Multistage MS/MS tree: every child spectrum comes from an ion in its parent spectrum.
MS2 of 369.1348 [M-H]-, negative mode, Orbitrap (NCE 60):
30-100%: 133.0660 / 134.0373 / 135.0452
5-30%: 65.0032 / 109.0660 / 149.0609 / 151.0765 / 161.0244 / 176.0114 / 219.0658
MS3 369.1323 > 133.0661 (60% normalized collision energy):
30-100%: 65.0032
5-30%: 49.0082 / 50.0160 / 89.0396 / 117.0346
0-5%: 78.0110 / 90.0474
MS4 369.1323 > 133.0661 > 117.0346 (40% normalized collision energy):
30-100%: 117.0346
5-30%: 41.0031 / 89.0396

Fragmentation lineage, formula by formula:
C21H21O6- -(C12H12O5)-> C9H9O- -(CH4)-> C8H5O-
FORMULA	C21H22O6
SMILES	COc1cc(C2CC(=O)c3c(cc(O)c(CC=C(C)C)c3O)O2)ccc1O
NAME	5,7-dihydroxy-2-(4-hydroxy-3-methoxyphenyl)-6-(3-methylbut-2-enyl)-2,3-dihydrochromen-4-one
REPORTED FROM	Paulownia tomentosa
